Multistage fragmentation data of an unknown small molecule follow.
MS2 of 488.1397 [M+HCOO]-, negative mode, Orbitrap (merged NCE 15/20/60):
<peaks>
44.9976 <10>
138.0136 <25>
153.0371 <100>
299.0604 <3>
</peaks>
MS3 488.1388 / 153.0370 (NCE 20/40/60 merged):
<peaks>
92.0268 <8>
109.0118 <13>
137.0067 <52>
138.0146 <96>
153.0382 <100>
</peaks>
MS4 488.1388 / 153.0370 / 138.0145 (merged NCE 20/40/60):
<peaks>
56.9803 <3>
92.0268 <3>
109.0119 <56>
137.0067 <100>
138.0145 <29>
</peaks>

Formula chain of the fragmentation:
C25H22N5O4S-, minus C17H13N5O3 gives C8H9OS-, minus CH3 gives C7H6OS-
Elemental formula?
C24H21N5O2S
Structure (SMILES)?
COc1cccc(CSc2nc3nccnc3c(=O)n2CCc2c[nH]c3ccccc23)c1
Identified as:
3-[2-(1H-INDOL-3-YL)ETHYL]-2-[(3-METHOXYBENZYL)SULFANYL]-4(3H)-PTERIDINONE
